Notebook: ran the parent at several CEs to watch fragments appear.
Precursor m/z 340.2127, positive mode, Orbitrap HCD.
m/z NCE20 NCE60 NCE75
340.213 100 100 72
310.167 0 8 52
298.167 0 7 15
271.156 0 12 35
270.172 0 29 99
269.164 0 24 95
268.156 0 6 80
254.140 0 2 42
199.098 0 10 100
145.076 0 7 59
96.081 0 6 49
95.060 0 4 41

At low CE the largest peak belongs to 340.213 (C19H26N5O+); by high CE, 199.098 (C11H11N4+) is largest.
1. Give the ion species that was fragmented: [M+H]+
2. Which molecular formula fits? C19H25N5O
3. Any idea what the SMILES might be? CCCC(=O)Nc1ccc(Nc2nc(C)cc(N3CCCC3)n2)cc1
